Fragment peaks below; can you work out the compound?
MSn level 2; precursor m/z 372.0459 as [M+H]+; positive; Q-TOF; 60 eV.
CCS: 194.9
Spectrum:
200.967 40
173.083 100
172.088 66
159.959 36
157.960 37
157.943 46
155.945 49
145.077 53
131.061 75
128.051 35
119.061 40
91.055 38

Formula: C16H14BrN5O
Candidate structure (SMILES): CC(NC(=O)c1cncc(Br)c1)c1ccc(-n2cncn2)cc1
